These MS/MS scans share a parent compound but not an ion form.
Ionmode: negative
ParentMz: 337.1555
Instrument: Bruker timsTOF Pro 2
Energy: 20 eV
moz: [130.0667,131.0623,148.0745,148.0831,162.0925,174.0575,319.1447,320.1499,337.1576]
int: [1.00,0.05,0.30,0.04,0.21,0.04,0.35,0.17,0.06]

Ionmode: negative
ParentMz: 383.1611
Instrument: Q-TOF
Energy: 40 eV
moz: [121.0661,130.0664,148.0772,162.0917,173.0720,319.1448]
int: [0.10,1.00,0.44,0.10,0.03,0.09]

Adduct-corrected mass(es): 338.1628 from 337.1555 as [M-H]-; 338.1629 from 383.1611 as [M+HCOO]-.
Question: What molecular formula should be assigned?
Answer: C20H22N2O3
Question: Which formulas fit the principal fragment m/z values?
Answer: from the [M-H]- precursor, 319.1447 C20H19N2O2-, 174.0575 C10H8NO2-, 162.0925 C10H12NO-, 131.0623 C8H7N2-, 130.0667 C9H8N-
Question: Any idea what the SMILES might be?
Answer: C(=O)(NC(C)C1COc2ccccc21)NC1c2ccccc2CC1O
